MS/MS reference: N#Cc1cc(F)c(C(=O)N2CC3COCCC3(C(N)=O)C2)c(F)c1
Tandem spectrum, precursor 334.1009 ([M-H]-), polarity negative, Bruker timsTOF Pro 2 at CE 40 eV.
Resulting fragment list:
98.0069[91] / 113.0127[24] / 118.0089[554] "C7HFN-" / 118.0127[210] / 138.0161[1000] "C7H2F2N-" / 161.0158[714] "C8H2FN2O-" / 314.0974[111] "C16H13FN3O3-"
